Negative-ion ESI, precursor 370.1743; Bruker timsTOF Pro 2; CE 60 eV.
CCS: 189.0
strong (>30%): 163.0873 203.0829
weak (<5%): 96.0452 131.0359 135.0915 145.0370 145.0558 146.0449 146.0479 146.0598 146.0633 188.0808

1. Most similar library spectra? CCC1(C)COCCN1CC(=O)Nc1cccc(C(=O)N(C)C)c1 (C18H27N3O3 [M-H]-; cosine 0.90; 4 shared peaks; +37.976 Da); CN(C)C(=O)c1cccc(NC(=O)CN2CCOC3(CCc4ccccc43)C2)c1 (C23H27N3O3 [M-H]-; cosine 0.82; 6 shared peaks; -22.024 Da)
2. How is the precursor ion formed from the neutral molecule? [M-H]-
3. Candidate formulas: C12H26FN5O7 (-0.1 ppm), C18H24F3N3O2 (-1.3 ppm), C14H34N3O2PS2 (-3.9 ppm), C15H33NO5S2 (+4.2 ppm); 56 CHNOPSFCl formulas within 10 ppm
4. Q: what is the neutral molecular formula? C18H24F3N3O2
5. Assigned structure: N(C(=O)CN1CCC(C(F)(F)F)C1(C)C)c1cccc(C(=O)N(C)C)c1
6. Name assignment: 3-{2-[2,2-dimethyl-3-(trifluoromethyl)pyrrolidin-1-yl]acetamido}-N,N-dimethylbenzamide
